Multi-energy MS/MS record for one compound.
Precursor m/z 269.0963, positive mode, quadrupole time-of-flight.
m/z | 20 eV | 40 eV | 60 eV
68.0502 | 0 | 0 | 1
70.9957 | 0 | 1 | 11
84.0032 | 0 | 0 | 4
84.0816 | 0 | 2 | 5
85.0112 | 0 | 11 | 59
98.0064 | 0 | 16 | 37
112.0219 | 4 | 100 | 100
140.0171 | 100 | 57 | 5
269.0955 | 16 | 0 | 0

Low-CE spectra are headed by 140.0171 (C6H6NOS+); high-CE spectra are headed by 112.0219 (C5H6NS+).
Q: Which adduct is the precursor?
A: [M+H]+
Q: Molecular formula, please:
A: C12H16N2O3S
Q: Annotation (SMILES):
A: CC1(C(=O)O)CCN(C(=O)CCc2cscn2)C1
